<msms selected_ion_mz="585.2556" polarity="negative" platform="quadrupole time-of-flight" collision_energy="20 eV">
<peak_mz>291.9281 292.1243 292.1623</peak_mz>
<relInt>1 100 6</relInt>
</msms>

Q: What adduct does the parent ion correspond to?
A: [2M-H]-
Q: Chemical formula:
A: C13H19N5OS
Q: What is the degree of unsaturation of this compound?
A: 7
